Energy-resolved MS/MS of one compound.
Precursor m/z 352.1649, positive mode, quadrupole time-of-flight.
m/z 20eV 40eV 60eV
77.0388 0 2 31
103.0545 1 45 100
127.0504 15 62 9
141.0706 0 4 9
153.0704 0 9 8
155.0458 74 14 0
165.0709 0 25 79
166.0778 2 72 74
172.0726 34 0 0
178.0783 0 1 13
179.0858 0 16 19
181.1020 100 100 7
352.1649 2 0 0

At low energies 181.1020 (C14H13+) dominates the spectrum; 103.0545 (C8H7+) does so at high energies.
adduct	[M+H]+
fragments	181.1020 C14H13+; 179.0858 C14H11+; 178.0783 C14H10+; 172.0726 C6H10N3O3+; 155.0458 C6H7N2O3+; 127.0504 C5H7N2O2+; 103.0545 C8H7+; 77.0388 C6H5+
formula	C20H21N3O3
smiles	O=C(CN1C(=O)CCNC1=O)NC(Cc1ccccc1)c1ccccc1
